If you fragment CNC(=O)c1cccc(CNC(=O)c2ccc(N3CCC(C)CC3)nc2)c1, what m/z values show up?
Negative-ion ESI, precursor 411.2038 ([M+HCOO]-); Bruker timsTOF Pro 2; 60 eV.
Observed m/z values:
s [> 30 %]:
175.122 [C11H15N2-], 161.074 [C9H9N2O-], 189.066 [C10H9N2O2-], 132.045 [C8H6NO-], 104.051 [C7H6N-]
m [5–30 %]:
132.053, 134.062 [C8H8NO-], 159.055 [C9H7N2O-], 93.045 [C5H5N2-], 76.019 [C5H2N-], 218.127
